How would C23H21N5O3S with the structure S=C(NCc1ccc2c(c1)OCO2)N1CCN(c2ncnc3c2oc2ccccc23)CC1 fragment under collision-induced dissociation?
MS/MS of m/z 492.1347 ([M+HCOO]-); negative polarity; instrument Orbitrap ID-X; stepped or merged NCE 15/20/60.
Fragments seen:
[184.0512, 35] / [253.1083, 55]
[446.1278, 100]
